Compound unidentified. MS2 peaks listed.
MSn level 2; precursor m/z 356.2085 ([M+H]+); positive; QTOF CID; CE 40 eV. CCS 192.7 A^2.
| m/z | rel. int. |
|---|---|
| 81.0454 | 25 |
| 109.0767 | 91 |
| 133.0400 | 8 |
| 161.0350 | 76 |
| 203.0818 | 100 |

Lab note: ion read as [M+H]+, so M = 356.2085 - 1.0073 = 355.2012 Da.
Mass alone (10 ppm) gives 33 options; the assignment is C19H25N5O2, error +1.1 ppm, RDBE 10.
Assign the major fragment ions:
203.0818 C11H11N2O2+, loss of C8H15N3
161.0350 C8H5N2O2+, loss of C11H21N3
133.0400 C7H5N2O+, loss of C12H21N3O
109.0767 C6H9N2+, loss of C13H17N3O2
81.0454 C4H5N2+, loss of C15H21N3O2
Pieces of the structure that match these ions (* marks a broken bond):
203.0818 *C(=O)c1ccc2[nH]c(=O)n(C(C)C)c2c1
161.0350 *C(=O)c1ccc2[nH]c(=O)n(*)c2c1
133.0400 *c1ccc2[nH]c(=O)n(*)c2c1
109.0767 *Cc1cnn(CC)c1
Hence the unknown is CCN(Cc1cnn(CC)c1)C(=O)c1ccc2[nH]c(=O)n(C(C)C)c2c1, corresponding to C19H25N5O2.
